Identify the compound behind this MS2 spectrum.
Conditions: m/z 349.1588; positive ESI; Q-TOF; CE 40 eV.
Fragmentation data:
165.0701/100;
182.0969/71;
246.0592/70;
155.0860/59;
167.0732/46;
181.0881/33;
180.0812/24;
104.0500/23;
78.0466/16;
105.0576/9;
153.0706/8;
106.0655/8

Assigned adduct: [M+H]+. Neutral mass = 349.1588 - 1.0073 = 348.1515 Da.
Tolerance 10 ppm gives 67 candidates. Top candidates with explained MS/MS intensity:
C16H18F2N6O +1.5 ppm, 100%
C18H24N2O3S +2.2 ppm, 100%
C19H17FN6 +4.7 ppm, 100%
C12H25N6O2PS +5.1 ppm, 86%
Both C18H24N2O3S and C19H17FN6 annotate the same product ions, yet the formula is C18H24N2O3S (+2.2 ppm, RDBE 8).
Peak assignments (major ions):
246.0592 C13H12NO2S+, loss of C5H13NO
155.0860 C12H11+, loss of C6H14N2O3S
106.0655 C7H8N+, loss of C11H17NO3S
105.0576 C7H7N+, loss of C11H18NO3S
104.0500 C7H6N+, loss of C11H19NO3S
78.0466 C6H6+, loss of C12H19N2O3S
Give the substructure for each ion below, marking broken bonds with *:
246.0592 *Cc1cccc(NS(=O)(=O)c2ccccc2)c1
106.0655 *Cc1cccc(N*)c1
105.0576 *Cc1cccc(N*)c1
104.0500 *Cc1cccc(N*)c1
The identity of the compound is CCC(O)CN(C)Cc1cccc(NS(=O)(=O)c2ccccc2)c1, formula C18H24N2O3S.
